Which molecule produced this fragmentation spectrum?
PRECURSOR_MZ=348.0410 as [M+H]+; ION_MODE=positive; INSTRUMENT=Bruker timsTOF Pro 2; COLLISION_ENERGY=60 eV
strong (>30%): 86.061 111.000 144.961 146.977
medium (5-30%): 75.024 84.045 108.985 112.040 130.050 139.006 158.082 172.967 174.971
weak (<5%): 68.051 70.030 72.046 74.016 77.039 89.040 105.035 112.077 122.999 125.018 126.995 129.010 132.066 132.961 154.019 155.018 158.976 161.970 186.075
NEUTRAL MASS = 347.0327
FORMULA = C14H15Cl2NO5
SMILES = O=C(O)C1CN(C(=O)CCOc2cccc(Cl)c2Cl)CCO1
